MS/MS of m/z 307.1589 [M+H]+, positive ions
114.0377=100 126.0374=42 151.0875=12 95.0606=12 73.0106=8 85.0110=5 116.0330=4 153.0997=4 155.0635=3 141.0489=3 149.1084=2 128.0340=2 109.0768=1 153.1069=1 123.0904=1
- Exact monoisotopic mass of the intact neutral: 306.1514
- Chemical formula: C15H22N4OS
- Putative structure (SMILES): Cc1nc(C)sc1CNCC1CCOC1c1cnn(C)c1
- What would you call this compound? [(2,4-dimethyl-1,3-thiazol-5-yl)methyl]({[2-(1-methyl-1H-pyrazol-4-yl)oxolan-3-yl]methyl})amine
- Which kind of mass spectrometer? Bruker timsTOF Pro 2
- Which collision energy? 40 eV
- CCS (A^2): 168.4
